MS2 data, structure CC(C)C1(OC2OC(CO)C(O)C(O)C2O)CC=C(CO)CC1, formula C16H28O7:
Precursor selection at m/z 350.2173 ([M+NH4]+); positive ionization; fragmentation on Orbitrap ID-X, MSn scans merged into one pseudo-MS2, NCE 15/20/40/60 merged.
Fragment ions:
55.0542   11
77.0385   37
79.0541   45
85.0282   15
91.0542   31
93.0698   72
95.0491   13
107.0855   45
135.1169   100
145.0497   14
153.1275   15
163.0604   9
